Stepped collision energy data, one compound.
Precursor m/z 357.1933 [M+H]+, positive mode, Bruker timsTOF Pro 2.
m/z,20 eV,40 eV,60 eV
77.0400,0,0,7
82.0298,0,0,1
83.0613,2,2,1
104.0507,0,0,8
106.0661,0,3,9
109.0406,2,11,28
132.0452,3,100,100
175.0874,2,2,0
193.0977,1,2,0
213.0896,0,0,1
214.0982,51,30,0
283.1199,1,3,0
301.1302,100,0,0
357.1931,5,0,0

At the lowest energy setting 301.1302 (C15H17N4O3+) is the base peak; at the highest, 132.0452 (C8H6NO+) is.
{"fragments": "301.1302 C15H17N4O3+; 214.0982 C12H12N3O+; 132.0452 C8H6NO+; 109.0406 C5H5N2O+", "formula": "C19H24N4O3", "smiles": "c1ccc(NC(=O)c2cnn(C(C)(C)C)c2C)cc1CN1CCOC1=O"}
